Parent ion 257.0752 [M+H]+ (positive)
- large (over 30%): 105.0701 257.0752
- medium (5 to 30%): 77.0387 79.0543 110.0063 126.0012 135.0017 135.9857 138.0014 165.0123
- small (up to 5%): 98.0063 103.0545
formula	C14H12N2OS
diagnostic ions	77.0387 = phenyl
smiles	Cc1cccc(Cc2nc3ccsc3c(=O)[nH]2)c1
instrument	Bruker timsTOF Pro 2
collision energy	20/40/60 eV combined
ccs	157.1
